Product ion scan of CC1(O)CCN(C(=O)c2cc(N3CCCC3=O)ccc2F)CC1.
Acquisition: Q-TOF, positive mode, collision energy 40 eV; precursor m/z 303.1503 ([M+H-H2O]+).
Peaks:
HIGH [above 30% of base peak]:
206.062 [C11H9FNO2+]
MID [5-30%]:
150.035 [C8H5FNO+], 178.067 [C10H9FNO+]
LOW [below 5%]:
79.054 [C6H7+], 81.070 [C6H9+]
